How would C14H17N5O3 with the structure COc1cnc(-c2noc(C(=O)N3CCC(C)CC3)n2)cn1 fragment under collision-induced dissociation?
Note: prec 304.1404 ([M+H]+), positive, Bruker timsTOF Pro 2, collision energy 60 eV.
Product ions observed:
69.0704 , 5 / 79.0536 , 7 / 81.0669 , 6 / 82.0286 , 4 / 82.0654 , 21 / 83.0742 , 16 / 83.0862 , 79 / 84.0809 , 100 / 93.0584 , 14 / 97.0644 , 24 / 98.0973 , 42 / 108.0796 , 6 / 126.0912 , 28
CCS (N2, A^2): 174.2
